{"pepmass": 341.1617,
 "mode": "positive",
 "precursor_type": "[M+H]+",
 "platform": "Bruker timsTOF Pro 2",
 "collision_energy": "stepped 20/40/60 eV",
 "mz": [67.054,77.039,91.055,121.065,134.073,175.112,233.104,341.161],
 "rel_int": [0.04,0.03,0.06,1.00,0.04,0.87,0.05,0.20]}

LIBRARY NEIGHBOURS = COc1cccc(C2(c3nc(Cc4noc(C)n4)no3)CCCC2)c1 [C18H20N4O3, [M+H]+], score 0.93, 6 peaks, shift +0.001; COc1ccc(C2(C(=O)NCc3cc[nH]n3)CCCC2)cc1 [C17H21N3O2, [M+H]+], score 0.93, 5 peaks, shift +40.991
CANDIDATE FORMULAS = C18H20N4O3 (+2.6 ppm), C9H25N8O2PS (-4.3 ppm), C14H26ClFN2O4 (-6.1 ppm), C15H21F5N2O (-8.8 ppm); 48 CHNOPSFCl formulas within 10 ppm
FORMULA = C18H20N4O3
PRECURSOR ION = C18H21N4O3+
FRAGMENTS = 175.112 C12H15O+, 121.065 C8H9O+, 91.055 C7H7+
GROUPS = methoxy, benzene ring
SMILES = COc1ccc(C2(c3nc(Cc4noc(C)n4)no3)CCCC2)cc1
NAME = 5-[1-(4-methoxyphenyl)cyclopentyl]-3-[(5-methyl-1,2,4-oxadiazol-3-yl)methyl]-1,2,4-oxadiazole
